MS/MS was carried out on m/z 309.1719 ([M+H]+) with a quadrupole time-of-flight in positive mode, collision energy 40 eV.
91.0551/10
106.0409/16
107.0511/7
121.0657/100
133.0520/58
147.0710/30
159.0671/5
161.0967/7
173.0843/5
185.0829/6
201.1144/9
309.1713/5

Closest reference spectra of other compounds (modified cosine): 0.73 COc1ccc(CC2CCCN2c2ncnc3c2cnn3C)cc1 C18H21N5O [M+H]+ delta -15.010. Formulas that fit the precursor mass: C18H20N4O (+3.0 ppm), C17H25ClN2O (-3.0 ppm), C14H26ClFN2O2 (-6.7 ppm); 23 CHNOPSFCl formulas within 10 ppm. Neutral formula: C18H20N4O. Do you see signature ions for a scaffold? 121.0657 = methoxybenzyl, 107.0511 = hydroxybenzyl, 91.0551 = benzyl/tropylium. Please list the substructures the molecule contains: methoxy; nitrile; benzene ring; piperidine. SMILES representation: COc1ccc(CC2CCN(c3cnc(C#N)cn3)CC2)cc1.
